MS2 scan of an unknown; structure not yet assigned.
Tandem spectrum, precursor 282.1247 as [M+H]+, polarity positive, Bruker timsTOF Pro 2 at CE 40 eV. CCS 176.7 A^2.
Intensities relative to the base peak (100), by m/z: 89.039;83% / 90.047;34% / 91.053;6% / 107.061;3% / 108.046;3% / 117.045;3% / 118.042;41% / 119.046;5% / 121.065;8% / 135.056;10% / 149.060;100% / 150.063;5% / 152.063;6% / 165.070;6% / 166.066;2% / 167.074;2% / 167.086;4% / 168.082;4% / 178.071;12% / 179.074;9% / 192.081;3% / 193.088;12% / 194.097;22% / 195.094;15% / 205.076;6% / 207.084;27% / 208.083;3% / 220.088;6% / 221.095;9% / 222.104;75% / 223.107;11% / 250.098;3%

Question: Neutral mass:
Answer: 281.1164
Question: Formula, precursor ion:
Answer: C16H16N3O2+
Question: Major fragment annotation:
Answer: 222.104 C14H12N3+; 149.060 C9H9O2+; 121.065 C8H9O+; 90.047 C7H6+; 89.039 C7H5+
Question: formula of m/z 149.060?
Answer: C9H9O2+
Question: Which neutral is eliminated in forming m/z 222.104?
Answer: C2H4O2
Question: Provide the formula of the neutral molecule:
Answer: C16H15N3O2
Question: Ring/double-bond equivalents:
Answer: 11
Question: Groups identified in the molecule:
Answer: amide; methoxy; benzene ring; pyrazole
Question: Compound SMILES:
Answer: COCc1ccc(C(=O)Nc2cccc3cn[nH]c23)cc1
